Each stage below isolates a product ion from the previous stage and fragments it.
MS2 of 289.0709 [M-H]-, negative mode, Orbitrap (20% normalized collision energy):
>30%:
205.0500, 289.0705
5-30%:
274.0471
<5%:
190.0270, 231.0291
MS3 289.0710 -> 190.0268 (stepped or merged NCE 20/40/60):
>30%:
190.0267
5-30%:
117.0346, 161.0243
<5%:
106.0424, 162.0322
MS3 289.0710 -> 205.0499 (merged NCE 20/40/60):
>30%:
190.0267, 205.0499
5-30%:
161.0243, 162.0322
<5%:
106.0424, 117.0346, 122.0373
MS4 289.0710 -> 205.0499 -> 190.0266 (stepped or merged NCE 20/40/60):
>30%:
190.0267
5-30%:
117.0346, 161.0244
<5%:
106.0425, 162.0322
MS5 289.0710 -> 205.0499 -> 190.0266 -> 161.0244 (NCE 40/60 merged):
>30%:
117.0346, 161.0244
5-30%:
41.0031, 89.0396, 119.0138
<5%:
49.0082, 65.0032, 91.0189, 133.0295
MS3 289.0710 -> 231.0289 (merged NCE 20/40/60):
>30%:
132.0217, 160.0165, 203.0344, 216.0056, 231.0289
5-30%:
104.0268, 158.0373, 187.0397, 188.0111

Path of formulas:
C15H13O6- -(C5H7O2)-> C10H6O4-
C15H13O6- -(C4H4O2)-> C11H9O4- -(CH3)-> C10H6O4- -(CHO)-> C9H5O3-
C15H13O6- -(C3H6O)-> C12H7O5-
Question: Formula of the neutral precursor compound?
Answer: C15H14O6
Question: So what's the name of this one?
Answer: O8-Demethylfonsecin B
Question: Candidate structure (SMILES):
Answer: COc1cc(O)cc2cc3c(c(O)c12)C(=O)CC(C)(O)O3
